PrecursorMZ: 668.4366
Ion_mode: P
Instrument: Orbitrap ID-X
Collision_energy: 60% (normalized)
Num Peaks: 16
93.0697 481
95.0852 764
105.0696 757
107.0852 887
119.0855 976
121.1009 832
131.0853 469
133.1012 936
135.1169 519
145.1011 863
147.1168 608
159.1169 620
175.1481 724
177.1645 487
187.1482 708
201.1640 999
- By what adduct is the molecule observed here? [M+NH4]+
- Elemental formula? C36H58O10
- rdbe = 8
- Chemotaxonomic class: Lipids and lipid-like molecules > Prenol lipids > Triterpenoids
- How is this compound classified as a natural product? Terpenoids > Triterpenoids
- Deduced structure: C1(OC(=O)C23CCC(C)(C)C(O)C2C2=CCC4C5(C)CC(O)C(O)C(C)(C)C5CCC4(C)C2(C)CC3)OC(CO)C(O)C(O)C1O
- Assigned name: Arjunetin
- Found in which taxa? Terminalia arjuna, Terminalia elliptica, Terminalia alata, among others
